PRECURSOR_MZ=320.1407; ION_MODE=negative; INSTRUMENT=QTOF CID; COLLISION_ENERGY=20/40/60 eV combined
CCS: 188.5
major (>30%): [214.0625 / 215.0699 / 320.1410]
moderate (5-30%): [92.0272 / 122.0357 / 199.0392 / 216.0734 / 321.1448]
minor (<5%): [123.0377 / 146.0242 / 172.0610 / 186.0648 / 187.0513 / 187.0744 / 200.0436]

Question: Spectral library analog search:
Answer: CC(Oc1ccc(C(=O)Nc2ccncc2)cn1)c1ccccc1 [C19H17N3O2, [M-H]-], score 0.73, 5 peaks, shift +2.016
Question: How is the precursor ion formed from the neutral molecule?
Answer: [M-H]-
Question: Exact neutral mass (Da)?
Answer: 321.1477
Question: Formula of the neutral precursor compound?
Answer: C19H19N3O2
Question: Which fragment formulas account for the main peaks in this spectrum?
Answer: 215.0699 C11H9N3O2-, 214.0625 C11H8N3O2-, 199.0392 C10H5N3O2-, 122.0357 C5H4N3O-, 92.0272 C4H2N3-
Question: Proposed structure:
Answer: Cc1cccc(COc2cccc(C(=O)Nc3cc(C)n[nH]3)c2)c1
